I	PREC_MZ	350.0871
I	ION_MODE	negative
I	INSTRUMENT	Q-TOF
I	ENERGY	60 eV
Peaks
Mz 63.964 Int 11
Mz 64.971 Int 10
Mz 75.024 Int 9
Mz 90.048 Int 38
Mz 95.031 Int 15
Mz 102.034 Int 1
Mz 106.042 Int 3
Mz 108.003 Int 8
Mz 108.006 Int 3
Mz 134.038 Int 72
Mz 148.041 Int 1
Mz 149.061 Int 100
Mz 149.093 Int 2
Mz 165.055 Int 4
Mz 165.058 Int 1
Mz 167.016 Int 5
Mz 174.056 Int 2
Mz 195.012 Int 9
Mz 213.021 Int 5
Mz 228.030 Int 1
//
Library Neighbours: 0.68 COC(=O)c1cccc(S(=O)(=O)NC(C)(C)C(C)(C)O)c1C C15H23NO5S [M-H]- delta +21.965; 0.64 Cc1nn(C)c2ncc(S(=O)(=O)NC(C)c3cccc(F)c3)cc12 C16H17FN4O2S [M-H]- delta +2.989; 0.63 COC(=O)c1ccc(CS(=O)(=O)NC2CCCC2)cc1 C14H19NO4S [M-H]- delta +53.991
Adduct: [M-H]-
Candidate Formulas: C17H18FNO4S (+0.9 ppm), C15H20F3NOS2 (+1.5 ppm), C10H15F6N5S (-2.4 ppm); 91 CHNOPSFCl formulas within 10 ppm
Formula: C17H18FNO4S
Groups: ester; methoxy; sulfonamide; benzene ring; aryl fluoride
Smiles: COC(=O)c1ccc(C)c(S(=O)(=O)NC(C)c2cccc(F)c2)c1
